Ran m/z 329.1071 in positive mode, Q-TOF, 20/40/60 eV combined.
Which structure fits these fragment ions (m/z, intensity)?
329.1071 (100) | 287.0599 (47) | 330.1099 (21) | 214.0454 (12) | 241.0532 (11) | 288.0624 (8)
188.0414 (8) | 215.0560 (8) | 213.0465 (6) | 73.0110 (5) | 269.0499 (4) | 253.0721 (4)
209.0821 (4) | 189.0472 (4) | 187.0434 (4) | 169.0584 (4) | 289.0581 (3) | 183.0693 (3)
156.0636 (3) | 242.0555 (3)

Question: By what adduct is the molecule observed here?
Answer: [M+H]+
Question: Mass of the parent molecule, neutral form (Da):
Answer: 328.0994
Question: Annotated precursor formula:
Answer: C16H17N4O2S+
Question: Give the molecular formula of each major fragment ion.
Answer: 287.0599 C13H11N4O2S+; 269.0499 C13H9N4OS+
Question: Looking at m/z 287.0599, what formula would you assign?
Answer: C13H11N4O2S+
Question: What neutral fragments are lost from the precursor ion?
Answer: C3H6 (propene) to 287.0599
Question: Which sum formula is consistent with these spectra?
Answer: C16H16N4O2S
Question: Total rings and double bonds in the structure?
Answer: 11
Question: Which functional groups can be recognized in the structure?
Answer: carboxylic acid, pyridine, pyrazole, thiazole
Question: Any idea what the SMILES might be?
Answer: Cc1cnc(C=Cc2cc(C(=O)O)c3cnn(C(C)C)c3n2)s1
